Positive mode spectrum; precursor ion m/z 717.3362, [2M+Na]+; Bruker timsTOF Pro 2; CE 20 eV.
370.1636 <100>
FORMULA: C19H25NO5
